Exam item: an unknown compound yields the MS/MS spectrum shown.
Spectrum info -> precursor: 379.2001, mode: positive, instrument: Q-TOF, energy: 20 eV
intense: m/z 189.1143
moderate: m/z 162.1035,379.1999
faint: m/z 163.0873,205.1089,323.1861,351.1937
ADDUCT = [M+H]+
PRECURSOR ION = C19H23N8O+
FRAGMENTS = 205.1089 C10H13N4O+; 189.1143 C10H13N4+; 162.1035 C9H12N3+
FORMULA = C19H22N8O
RDBE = 13
GROUPS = amide, benzene ring, piperidine
SMILES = Cc1ccc(-c2nnn(CC(=O)NC3CCCN(c4cccnn4)C3)n2)cc1
NAME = 2-[5-(4-methylphenyl)-2H-1,2,3,4-tetrazol-2-yl]-N-[1-(pyridazin-3-yl)piperidin-3-yl]acetamide
